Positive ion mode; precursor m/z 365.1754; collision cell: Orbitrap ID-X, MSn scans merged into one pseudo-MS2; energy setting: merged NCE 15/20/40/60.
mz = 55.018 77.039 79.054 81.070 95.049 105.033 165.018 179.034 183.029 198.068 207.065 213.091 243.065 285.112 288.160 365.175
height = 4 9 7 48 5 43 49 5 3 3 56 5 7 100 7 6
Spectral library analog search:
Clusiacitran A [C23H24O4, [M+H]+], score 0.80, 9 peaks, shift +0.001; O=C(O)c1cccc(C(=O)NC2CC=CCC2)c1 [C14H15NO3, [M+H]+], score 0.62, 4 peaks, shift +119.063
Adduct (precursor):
[M+H]+
Which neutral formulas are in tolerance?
C23H24O4 (+1.8 ppm), C21H26F2OS (+2.4 ppm), C18H25ClN4O2 (+4.2 ppm), C17H25N4O3P (+4.7 ppm); 34 CHNOPSFCl formulas within 5 ppm
What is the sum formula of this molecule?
C23H24O4
Fragmentation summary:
285.112 C17H17O4+; 105.033 C7H5O+; 81.070 C6H9+; 79.054 C6H7+; 77.039 C6H5+
What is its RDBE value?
12
Identify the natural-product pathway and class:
Polyketides > Phloroglucinols
Suggested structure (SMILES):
CC12CCC3C1C(c1c(cc(O)c(C(=O)c4ccccc4)c1O)O2)C3(C)C
Identity:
Clusiacyclol A
Organisms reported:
Clusia multiflora
